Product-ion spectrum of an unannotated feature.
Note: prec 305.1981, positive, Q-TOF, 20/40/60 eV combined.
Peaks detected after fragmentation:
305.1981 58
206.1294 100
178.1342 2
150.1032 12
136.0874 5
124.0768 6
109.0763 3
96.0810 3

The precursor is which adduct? [M+H]+
MolecularFormula: C16H24N4O2
Structure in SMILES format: C1CCN(c2cc(C)nc(C)n2)CC1(O)C(=O)N1CCCC1
Identify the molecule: 1-(2,6-dimethylpyrimidin-4-yl)-3-(pyrrolidine-1-carbonyl)piperidin-3-ol
